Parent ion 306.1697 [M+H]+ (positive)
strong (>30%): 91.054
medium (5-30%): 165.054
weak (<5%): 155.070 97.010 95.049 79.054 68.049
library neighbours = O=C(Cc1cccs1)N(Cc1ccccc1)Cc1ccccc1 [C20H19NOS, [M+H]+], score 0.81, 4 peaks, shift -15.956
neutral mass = 305.1627
formula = C17H23NO4
precursor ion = C17H24NO4+
fragments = 165.054 C9H9O3+, 155.070 C8H11O3+, 91.054 C7H7+, 79.054 C6H7+, 68.049 C4H6N+
smiles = c1cccc(CN2C(C(=O)OCC)CCC2C(=O)OCC)c1
instrument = Orbitrap ID-X
collision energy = 60% (normalized)
